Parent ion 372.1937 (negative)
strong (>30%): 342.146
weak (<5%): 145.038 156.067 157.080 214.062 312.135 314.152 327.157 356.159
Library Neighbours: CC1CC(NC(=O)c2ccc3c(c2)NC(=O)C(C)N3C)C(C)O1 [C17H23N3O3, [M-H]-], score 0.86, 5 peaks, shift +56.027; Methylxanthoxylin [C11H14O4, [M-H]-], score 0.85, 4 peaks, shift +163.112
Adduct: [M-H]-
Neutral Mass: 373.2002
Candidate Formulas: C13H27N9O2S (+0.4 ppm), C20H27N3O4 (+2.2 ppm), C18H32NO5P (-2.2 ppm), C18H29F2N3OS (+2.8 ppm), C10H31N9O2S2 (-8.7 ppm); 55 CHNOPSFCl formulas within 10 ppm
Formula: C20H27N3O4
Smiles: CC1C(=O)Nc2cc(C(=O)N3CCOCC4(CCOCC4)C3)ccc2N1C
Instrument: Bruker timsTOF Pro 2
Collision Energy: 60 eV
Ccs: 202.4
